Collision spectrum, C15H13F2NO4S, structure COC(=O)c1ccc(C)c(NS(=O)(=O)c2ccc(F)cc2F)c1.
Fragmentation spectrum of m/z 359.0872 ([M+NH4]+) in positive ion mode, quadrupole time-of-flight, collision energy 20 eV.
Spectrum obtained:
164.071, 2.0; 165.080, 11.0; 310.035, 100.0 C14H10F2NO3S+; 342.062, 9.2 C15H14F2NO4S+
